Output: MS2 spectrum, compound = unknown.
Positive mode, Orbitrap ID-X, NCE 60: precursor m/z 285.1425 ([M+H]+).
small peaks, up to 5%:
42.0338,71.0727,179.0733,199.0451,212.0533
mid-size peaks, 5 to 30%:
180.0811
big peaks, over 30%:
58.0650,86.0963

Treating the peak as [M+H]+ leaves a neutral of 285.1425 - 1.0073 = 284.1352 Da.
Against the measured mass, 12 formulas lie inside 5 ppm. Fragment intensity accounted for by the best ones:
C17H20N2S +1.8 ppm, 100%
C9H16N8O3 +2.4 ppm, 94%
C7H18F2N8S +3.2 ppm, 98%
C9H24N4O2S2 +4.1 ppm, 100%
Rather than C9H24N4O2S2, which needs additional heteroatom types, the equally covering C17H20N2S is selected (+1.8 ppm, RDBE 9).
Assigned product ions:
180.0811 C13H10N+, loss of C4H11NS
86.0963 C5H12N+, loss of C12H9NS
58.0650 C3H8N+, loss of C14H13NS; dimethyliminium
Interpreted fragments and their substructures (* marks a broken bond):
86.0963 *CCCN(C)C
58.0650 *CN(C)C
Likely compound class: Benzothiazines / Phenothiazines
Compound: promazine. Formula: C17H20N2S. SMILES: CN(C)CCCN1c2ccccc2Sc2ccccc21.
